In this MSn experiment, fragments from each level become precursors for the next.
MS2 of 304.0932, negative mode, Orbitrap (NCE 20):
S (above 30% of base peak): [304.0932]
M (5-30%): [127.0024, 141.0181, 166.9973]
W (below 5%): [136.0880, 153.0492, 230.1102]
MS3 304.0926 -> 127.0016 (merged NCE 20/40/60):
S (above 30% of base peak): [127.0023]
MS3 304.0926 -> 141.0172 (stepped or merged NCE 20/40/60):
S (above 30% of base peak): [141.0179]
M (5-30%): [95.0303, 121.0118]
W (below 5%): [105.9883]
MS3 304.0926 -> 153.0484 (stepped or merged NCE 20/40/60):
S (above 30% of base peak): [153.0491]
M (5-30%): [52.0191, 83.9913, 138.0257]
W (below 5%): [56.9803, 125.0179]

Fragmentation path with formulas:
C15H15FN3OS- -(C9H11N3O)-> C6H4FS-
C15H15FN3OS- -(C8H9N3O)-> C7H6FS-
ADDUCT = [M-H]-
FORMULA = C15H16FN3OS
SMILES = Cn1nc2c(c1NC(=O)CSc1ccc(F)cc1)CCC2
